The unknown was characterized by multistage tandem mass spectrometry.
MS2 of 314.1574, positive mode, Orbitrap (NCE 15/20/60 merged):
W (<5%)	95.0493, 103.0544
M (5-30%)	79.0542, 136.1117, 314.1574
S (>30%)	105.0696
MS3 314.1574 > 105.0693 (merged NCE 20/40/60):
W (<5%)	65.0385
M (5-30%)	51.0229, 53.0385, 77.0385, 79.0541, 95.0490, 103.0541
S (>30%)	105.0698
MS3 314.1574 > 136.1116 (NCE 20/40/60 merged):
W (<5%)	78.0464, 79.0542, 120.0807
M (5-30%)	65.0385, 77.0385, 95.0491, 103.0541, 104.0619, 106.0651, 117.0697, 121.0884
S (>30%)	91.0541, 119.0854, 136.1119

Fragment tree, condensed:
C19H24NOS+ -(C11H15NOS)-> C8H9+
C19H24NOS+ -(C10H10OS)-> C9H14N+
Adduct	[M+H]+
Formula	C19H23NOS
Smiles	Cc1cc(C)c(NC(=O)CSCc2ccccc2C)c(C)c1
